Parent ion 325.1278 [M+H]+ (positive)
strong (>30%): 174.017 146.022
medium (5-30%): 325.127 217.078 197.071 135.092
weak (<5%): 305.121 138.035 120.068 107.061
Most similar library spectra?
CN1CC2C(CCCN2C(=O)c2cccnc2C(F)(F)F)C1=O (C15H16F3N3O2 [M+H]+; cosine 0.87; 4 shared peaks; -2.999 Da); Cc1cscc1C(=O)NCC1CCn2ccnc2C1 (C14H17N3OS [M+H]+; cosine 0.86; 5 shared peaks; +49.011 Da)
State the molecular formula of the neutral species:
C15H15F3N4O
What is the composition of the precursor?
C15H16F3N4O+
What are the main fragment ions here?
305.121 C15H15F2N4O+; 217.078 C12H10FN2O+; 174.017 C7H3F3NO+; 146.022 C6H3F3N+; 107.061 C6H7N2+
Rings/DBs:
9
What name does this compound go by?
3-[4-(1H-imidazol-2-yl)piperidine-1-carbonyl]-2-(trifluoromethyl)pyridine
Output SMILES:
O=C(c1cccnc1C(F)(F)F)N1CCC(c2ncc[nH]2)CC1
MS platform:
Bruker timsTOF Pro 2
Energy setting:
40 eV
CCS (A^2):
166.1
